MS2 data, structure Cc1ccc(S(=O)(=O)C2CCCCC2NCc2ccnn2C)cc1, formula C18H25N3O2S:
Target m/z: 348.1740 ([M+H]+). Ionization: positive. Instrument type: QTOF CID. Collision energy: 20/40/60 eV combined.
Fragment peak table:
m/z=95.061, relInt=100, id=C5H7N2+ | m/z=96.081, relInt=3, id=C6H10N+ | m/z=252.106, relInt=8, id=C13H18NO2S+ | m/z=266.122, relInt=4, id=C14H20NO2S+ | m/z=348.175, relInt=32, id=C18H26N3O2S+
